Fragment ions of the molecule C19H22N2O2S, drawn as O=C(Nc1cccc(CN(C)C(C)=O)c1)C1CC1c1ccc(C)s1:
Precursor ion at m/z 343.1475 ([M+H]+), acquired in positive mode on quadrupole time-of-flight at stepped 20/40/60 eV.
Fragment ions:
91.0547 173
106.0657 135
111.0268 782
123.0269 236
130.0659 272
135.0271 183
137.0427 192
144.0816 306
146.0613 240
154.0659 168
158.0608 311
163.0221 346
172.0765 999
270.0956 816
301.1380 631
343.1487 163
